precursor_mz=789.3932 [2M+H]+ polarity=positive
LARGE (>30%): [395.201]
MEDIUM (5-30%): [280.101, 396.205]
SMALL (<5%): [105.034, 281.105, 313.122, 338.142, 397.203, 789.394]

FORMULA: C20H30N2O4S
FRAGMENTS: 280.101 C14H18NO3S+
GROUPS: amide, sulfonamide, benzene ring
SMILES: C1CCOC(C)CN1C(=O)c1ccc(S(=O)(=O)N(C)C2CCCCC2)cc1
INSTRUMENT: Bruker timsTOF Pro 2
COLLISION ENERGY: stepped 20/40/60 eV
CCS: 283.6
